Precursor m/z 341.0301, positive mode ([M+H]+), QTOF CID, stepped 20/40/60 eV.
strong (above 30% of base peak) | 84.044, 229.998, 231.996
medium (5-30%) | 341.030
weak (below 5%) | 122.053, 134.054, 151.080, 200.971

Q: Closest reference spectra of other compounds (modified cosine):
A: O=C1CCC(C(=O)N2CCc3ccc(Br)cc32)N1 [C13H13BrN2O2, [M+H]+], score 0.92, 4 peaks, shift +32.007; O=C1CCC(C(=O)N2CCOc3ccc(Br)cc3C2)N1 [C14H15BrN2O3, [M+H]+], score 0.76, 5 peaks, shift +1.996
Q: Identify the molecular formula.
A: C14H14BrFN2O2
Q: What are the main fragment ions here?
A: 229.998 C9H10BrFN+; 151.080 C9H10FN+; 84.044 C4H6NO+
Q: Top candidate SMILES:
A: C1Cc2c(Br)ccc(F)c2CN1C(=O)C1CCC(=O)N1
